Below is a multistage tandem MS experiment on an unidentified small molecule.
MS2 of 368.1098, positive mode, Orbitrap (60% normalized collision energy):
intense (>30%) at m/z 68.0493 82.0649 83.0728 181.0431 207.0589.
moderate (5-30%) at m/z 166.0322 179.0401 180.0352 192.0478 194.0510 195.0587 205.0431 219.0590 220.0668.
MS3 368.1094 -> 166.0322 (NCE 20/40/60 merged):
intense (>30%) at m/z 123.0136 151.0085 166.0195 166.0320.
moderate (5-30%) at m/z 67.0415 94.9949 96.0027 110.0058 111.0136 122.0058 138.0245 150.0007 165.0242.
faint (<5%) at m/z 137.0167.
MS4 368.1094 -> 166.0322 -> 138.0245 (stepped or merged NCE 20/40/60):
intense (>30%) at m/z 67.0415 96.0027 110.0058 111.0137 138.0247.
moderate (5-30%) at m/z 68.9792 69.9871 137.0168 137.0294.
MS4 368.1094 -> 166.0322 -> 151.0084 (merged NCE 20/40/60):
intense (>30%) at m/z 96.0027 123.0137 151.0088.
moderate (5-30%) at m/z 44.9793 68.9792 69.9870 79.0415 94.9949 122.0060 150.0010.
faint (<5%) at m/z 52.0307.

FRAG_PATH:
C16H22N3O3S2+ -(C8H14N2O2S)-> C8H8NOS+ -(CH3)-> C7H5NOS+
Which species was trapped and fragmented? [M+H]+. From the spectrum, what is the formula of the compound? C16H21N3O3S2. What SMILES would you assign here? COc1ccc2sc(N3CCCN(S(=O)(=O)C4CC4)CC3)nc2c1.
